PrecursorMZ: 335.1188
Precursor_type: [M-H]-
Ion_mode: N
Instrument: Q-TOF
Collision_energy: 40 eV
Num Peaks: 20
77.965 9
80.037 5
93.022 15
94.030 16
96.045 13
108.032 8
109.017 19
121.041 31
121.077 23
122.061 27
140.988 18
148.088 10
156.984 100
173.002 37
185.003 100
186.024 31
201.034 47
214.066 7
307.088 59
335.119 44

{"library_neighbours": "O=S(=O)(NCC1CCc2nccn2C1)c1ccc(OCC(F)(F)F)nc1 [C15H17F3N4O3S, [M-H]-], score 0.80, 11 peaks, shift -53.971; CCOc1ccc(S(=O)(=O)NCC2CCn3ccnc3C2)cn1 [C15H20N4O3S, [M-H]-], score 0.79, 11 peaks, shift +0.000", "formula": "C15H20N4O3S", "precursor_ion": "C15H19N4O3S-", "groups": "sulfonamide; pyridine; imidazole", "smiles": "CCOc1ccc(S(=O)(=O)NCC2CCc3nccn3C2)cn1"}
